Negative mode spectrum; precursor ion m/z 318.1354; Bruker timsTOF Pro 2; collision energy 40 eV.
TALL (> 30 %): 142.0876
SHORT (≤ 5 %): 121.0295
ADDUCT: [M-H]-
FORMULA: C17H21NO5
NAME: 1-[2-(2,3-dihydro-1,4-benzodioxin-6-yl)acetyl]-3-methylpiperidine-3-carboxylic acid
SMILES: CC1(C(=O)O)CCCN(C(=O)Cc2ccc3c(c2)OCCO3)C1
